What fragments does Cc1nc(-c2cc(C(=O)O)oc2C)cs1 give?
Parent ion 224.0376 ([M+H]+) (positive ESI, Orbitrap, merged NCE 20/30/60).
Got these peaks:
- 67.0540 0.14 C5H7+
- 109.0105 0.18
- 111.0262 0.26
- 150.0372 0.21 C8H8NS+
- 151.0450 0.18 C8H9NS+
- 152.0528 0.21 C8H10NS+
- 180.0479 0.32 C9H10NOS+
- 224.0378 1.00 C10H10NO3S+
